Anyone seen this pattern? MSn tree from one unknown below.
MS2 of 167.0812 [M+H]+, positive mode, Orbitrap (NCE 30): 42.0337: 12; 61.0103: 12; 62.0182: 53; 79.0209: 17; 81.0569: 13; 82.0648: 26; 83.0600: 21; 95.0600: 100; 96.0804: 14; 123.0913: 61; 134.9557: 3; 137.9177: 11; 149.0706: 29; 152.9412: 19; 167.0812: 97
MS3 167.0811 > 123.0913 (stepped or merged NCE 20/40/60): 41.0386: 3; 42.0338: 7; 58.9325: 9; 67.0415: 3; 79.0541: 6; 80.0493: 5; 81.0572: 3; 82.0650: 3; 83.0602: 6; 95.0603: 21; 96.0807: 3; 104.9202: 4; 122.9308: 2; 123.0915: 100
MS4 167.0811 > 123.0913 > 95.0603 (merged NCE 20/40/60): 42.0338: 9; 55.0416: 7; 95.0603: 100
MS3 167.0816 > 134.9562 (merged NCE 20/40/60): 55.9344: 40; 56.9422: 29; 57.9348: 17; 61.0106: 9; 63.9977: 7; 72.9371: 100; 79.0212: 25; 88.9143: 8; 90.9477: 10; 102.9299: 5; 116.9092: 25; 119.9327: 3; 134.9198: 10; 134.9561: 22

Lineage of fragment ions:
C8H11N2O2+ -(CO2)-> C7H11N2+ -(C2H4)-> C5H7N2+
Empirical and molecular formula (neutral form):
C8H10N2O2
Tentative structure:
Cn1ncc(C(=O)O)c1C1CC1
